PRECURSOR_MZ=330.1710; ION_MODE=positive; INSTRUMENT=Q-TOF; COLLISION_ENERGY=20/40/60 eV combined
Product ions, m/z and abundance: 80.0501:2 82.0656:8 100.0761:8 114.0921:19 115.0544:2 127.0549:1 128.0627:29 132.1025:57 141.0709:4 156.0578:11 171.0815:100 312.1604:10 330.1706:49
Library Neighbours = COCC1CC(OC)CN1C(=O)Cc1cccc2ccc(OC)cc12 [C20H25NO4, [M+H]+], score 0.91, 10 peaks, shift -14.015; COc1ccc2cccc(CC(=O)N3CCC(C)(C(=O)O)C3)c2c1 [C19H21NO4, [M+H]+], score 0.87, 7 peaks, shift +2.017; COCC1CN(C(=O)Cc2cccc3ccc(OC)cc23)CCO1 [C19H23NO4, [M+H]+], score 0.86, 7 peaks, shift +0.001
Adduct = [M+H]+
Formula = C19H23NO4
Fragments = 312.1604 C19H22NO3+; 171.0815 C12H11O+; 156.0578 C11H8O+; 132.1025 C6H14NO2+; 128.0627 C10H8+; 114.0921 C6H12NO+; 100.0761 C5H10NO+; 82.0656 C5H8N+
Neutral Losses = H2O (water) to 312.1604
Smiles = COc1ccc2cccc(CC(=O)N3CC(OC)CC3CO)c2c1
Name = 1-[(2S,4S)-2-(hydroxymethyl)-4-methoxypyrrolidin-1-yl]-2-(7-methoxynaphthalen-1-yl)ethan-1-one
